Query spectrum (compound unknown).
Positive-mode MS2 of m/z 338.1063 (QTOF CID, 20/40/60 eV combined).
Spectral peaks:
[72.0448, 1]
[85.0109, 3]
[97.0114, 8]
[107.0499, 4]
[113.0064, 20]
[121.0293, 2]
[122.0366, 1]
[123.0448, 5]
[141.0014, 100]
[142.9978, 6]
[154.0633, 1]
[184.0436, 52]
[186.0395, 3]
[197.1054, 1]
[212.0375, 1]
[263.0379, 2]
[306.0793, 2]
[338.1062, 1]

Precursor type [M+H]+; M(neutral) = 338.1063 - 1.0073 = 337.0990 Da.
formula_candidates=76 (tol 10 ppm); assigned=C16H19NO5S; error=+1.9 ppm; rdbe=8
Formulas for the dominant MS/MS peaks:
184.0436 C8H10NO2S+, loss of C8H10O3
141.0014 C6H5O2S+, loss of C10H15NO3
123.0448 C7H7O2+, loss of C9H13NO3S
113.0064 C5H5OS+, loss of C11H15NO4
107.0499 C7H7O+, loss of C9H13NO4S
97.0114 C5H5S+, loss of C11H15NO5
85.0109 C4H5S+, loss of C12H15NO5
For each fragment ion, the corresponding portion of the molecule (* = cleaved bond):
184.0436 *CCN(*)Cc1ccc(C(=O)O)s1
141.0014 *Cc1ccc(C(=O)O)s1
123.0448 *C(*)c1ccc(COC)o1
113.0064 *C(=O)c1ccc(*)s1
This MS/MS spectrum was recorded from COCc1ccc(C2COCCN2Cc2ccc(C(=O)O)s2)o1, which has the formula C16H19NO5S.
Some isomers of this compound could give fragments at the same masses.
